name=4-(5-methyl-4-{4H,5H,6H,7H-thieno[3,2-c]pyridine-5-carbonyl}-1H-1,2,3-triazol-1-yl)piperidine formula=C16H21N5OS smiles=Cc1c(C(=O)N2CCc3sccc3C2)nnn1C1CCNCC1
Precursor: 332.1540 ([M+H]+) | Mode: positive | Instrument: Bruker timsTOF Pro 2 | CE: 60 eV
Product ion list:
80.0503 (22), 82.0661 (100, C5H8N+), 84.0453 (24, C4H6NO+), 84.0816 (43, C5H10N+), 94.0653 (9), 108.0816 (15), 111.0273 (15, C6H7S+), 123.0274 (12, C7H7S+), 128.0627 (10), 136.0766 (14), 138.0380 (18, C7H8NS+), 148.0264 (8)
Ion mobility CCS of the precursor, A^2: 191.2
